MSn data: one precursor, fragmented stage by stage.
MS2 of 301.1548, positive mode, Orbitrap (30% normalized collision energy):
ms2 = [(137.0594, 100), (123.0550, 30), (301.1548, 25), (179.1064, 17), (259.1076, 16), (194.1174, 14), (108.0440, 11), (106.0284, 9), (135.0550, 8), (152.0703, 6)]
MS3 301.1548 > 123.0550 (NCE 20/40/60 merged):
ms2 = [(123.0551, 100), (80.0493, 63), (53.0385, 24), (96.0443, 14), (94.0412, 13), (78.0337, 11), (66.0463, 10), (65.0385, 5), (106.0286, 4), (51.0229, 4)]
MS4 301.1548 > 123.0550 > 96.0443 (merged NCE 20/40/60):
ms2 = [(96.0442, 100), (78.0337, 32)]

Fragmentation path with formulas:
C17H21N2O3+ -(C11H14O2)-> C6H7N2O+ -(CHN)-> C5H6NO+
- What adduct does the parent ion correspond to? [M+H]+
- Molecular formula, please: C17H20N2O3
- What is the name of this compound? N-(3-methoxy-4-propoxybenzyl)nicotinamide
- Structure, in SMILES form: CCCOc1ccc(CNC(=O)c2cccnc2)cc1OC
